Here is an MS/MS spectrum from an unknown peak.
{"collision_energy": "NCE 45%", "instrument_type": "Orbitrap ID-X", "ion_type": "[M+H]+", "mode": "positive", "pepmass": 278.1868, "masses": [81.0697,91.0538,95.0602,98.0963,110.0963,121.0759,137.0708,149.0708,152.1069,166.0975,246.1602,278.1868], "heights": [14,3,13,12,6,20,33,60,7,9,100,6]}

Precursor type [M+H]+; M(neutral) = 278.1868 - 1.0073 = 277.1795 Da.
Formula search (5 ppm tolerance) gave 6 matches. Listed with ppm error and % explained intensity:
C8H23N9S -0.7 ppm, 16%
C15H23N3O2 +1.8 ppm, 100%
C12H24FN3O3 -2.3 ppm, 11%
C10H24ClN7 +4.9 ppm, 15%
The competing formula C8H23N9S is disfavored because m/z 246.1602, explained by C15H23N3O2 as C14H20N3O+, is not a subformula ion of it.
Taking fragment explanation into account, C15H23N3O2 ranks highest (+1.8 ppm; RDBE 6).
Observed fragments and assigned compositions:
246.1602 C14H20N3O+, loss of methanol (CH4O)
149.0708 C8H9N2O+, loss of C7H15NO
137.0708 C7H9N2O+, loss of C8H15NO
121.0759 C7H9N2+, loss of C8H15NO2
81.0697 C6H9+, loss of C9H15N3O2
Fragment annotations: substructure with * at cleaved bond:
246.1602 *C1(CNC(=O)C2CCc3nccn3C2)CCCC1
149.0708 *C(=O)C1CCc2nccn2C1
121.0759 *C1CCc2nccn2C1
81.0697 *CC1(*)CCCC1
Compound: c12nccn1CC(C(=O)NCC1(OC)CCCC1)CC2; Formula: C15H23N3O2
